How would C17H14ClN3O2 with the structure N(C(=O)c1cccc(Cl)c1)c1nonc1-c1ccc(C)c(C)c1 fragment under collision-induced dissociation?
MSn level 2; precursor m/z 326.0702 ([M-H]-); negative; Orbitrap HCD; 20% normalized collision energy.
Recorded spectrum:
194.9956 100
41.9980 62
326.0691 52
179.0008 18
151.0060 15
